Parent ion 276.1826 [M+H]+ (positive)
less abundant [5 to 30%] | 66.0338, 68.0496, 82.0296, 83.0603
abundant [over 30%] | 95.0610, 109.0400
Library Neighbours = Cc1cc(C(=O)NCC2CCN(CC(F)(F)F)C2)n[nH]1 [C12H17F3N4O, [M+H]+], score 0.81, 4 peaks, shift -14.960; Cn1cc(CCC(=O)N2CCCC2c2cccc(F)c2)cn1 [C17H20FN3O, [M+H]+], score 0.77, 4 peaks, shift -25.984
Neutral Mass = 275.1746
Formula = C14H21N5O
Smiles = Cc1n[nH]cc1CN(C)C(=O)c1cnn(C(C)C)c1C
Instrument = Bruker timsTOF Pro 2
Collision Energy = 60 eV
Ccs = 168.4
